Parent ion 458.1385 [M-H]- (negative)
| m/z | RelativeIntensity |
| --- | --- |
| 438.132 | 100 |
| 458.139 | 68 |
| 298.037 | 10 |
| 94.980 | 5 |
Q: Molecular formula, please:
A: C22H23ClFN5O3
Q: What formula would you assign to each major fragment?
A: 438.132 C22H21ClN5O3-
Q: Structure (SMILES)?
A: c12cc(OC(=O)N3CCN(C)CC3C)c(OC)cc1ncnc2Nc1cccc(Cl)c1F
Q: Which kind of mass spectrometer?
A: Orbitrap ID-X
Q: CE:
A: NCE 20
